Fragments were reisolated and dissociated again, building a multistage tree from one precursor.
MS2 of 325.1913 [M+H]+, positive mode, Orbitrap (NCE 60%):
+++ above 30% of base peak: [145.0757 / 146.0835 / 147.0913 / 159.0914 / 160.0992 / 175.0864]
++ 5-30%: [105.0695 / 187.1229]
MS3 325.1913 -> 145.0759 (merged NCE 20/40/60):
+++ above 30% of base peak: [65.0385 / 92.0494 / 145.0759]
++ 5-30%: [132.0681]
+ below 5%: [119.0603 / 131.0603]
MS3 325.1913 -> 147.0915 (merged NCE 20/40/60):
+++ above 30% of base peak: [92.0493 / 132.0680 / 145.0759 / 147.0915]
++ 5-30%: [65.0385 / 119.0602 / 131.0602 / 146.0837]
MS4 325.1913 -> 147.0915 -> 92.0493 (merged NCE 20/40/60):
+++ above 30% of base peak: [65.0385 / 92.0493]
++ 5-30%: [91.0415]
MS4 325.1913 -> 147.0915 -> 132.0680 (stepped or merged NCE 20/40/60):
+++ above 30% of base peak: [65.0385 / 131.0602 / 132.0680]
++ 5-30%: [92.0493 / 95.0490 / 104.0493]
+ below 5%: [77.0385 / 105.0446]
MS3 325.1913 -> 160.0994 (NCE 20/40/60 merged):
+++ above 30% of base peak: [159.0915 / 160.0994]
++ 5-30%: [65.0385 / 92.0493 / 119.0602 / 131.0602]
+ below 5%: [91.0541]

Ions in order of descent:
C20H25N2O2+ -(C11H16O2)-> C9H9N2+
C20H25N2O2+ -(C11H14O2)-> C9H11N2+ -(C3H5N)-> C6H6N+
C20H25N2O2+ -(C11H14O2)-> C9H11N2+ -(CH3)-> C8H8N2+
C20H25N2O2+ -(C10H13O2)-> C10H12N2+
FORMULA	C20H24N2O2
SMILES	CCc1nc2ccccc2n1CC(O)COc1ccc(C)c(C)c1
